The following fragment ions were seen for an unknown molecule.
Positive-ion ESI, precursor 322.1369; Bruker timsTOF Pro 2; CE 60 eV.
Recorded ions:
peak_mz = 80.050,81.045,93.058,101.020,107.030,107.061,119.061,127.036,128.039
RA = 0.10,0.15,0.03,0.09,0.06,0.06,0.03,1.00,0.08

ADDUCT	[M+H]+
FORMULA	C16H17F2N3O2
SMILES	O=C(NCc1cc(F)ccc1F)C1CCCOC1c1cn[nH]c1
NAME	(2R,3R)-N-[(2,5-difluorophenyl)methyl]-2-(1H-pyrazol-4-yl)oxane-3-carboxamide
